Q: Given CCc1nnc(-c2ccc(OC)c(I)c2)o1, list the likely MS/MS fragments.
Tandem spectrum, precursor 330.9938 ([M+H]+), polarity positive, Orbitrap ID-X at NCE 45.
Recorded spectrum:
[56.050,3]
[78.046,5]
[104.050,12]
[105.034,7]
[106.041,5]
[132.045,9]
[147.056,3]
[175.087,3]
[203.082,10]
[247.957,2]
[259.957,49]
[260.941,100]
[274.968,6]
[330.994,6]
